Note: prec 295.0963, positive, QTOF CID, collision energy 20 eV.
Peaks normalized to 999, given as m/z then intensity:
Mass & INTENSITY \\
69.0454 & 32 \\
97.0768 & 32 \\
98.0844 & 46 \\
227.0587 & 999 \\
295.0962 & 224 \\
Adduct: [M+H]+. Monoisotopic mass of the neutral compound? 294.0884. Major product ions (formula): 227.0587 C10H12ClN2O2+; 98.0844 C5H10N2+; 97.0768 C5H9N2+; 69.0454 C3H5N2+. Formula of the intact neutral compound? C13H15ClN4O2. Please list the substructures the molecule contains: amide; tertiary amine; piperazine; furan; imidazole; aryl chloride. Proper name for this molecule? 4-(5-chlorofuran-2-carbonyl)-2-(1H-imidazol-2-yl)-1-methylpiperazine. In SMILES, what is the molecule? c1cc(C(=O)N2CCN(C)C(c3ncc[nH]3)C2)oc1Cl.
